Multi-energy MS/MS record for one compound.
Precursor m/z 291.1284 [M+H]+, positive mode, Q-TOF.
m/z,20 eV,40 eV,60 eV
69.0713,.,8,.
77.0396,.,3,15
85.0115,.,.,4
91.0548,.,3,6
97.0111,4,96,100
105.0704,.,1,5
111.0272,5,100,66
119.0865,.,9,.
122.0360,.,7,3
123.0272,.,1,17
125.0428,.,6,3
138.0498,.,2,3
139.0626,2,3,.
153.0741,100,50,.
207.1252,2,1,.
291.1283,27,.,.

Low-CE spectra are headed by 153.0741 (C9H13S+); high-CE spectra are headed by 97.0111 (C5H5S+).
- Fragmentation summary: 153.0741 C9H13S+; 97.0111 C5H5S+
- Based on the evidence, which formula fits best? C14H18N4OS
- Top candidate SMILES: CC(C)(C)C(NC(=O)c1cncnc1N)c1cccs1
